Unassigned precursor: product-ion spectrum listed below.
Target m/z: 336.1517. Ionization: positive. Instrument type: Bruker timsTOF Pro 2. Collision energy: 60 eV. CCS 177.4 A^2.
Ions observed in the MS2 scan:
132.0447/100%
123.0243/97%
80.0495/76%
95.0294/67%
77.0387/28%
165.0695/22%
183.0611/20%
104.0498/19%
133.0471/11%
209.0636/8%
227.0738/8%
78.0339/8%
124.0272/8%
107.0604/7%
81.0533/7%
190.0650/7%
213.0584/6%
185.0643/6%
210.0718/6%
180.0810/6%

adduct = [M+H]+
precursor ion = C20H19FN3O+
diagnostic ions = 77.0387 = phenyl
formula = C20H18FN3O
groups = amide, secondary amine, benzene ring, pyridine, aryl fluoride
smiles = O=C(Nc1cccc(CNCc2ccncc2)c1)c1cccc(F)c1
